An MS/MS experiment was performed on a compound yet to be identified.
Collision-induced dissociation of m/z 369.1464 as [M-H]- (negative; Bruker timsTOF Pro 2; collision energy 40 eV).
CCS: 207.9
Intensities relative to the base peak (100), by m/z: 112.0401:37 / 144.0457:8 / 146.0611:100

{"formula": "C20H22N2O5", "smiles": "Cc1oc(CN(C)C(=O)CCN2C(=O)CCc3ccccc32)cc1C(=O)O"}
